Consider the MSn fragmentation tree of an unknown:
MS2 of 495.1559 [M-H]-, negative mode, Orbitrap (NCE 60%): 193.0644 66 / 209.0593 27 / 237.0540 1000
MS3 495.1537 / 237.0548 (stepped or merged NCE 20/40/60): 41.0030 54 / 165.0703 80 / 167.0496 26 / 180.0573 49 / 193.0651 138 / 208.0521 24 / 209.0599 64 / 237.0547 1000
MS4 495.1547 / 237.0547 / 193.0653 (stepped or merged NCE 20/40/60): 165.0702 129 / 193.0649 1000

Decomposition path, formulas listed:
C29H23N2O6-, minus C14H14N2O3 gives C15H9O3-, minus CO2 gives C14H9O-
{"formula": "C29H24N2O6", "smiles": "O(c1ccc2c(-c3ccccc3)cc(=O)oc2c1)C(C)C(=O)NC(Cc1c[nH]c2ccccc12)C(=O)O", "name": "EiM07-19711"}
